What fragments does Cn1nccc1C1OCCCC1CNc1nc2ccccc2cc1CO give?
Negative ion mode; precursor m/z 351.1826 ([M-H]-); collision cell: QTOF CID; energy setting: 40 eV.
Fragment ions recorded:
81.046 7 C4H5N2-
83.050 5 C5H7O-
135.093 17 C8H11N2-
143.061 100 C9H7N2-
157.078 4 C10H9N2-
165.104 4 C9H13N2O-
321.172 43 C19H21N4O-
Ion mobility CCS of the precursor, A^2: 196.5
